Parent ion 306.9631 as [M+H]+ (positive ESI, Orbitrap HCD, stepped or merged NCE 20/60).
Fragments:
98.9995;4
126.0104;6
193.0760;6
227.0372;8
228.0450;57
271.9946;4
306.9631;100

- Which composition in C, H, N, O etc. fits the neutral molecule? C13H8BrClN2
- Detected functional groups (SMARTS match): benzene ring, imidazole, aryl chloride, aryl bromide
- Any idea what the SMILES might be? Clc1ccc2nc(-c3cccc(Br)c3)[nH]c2c1
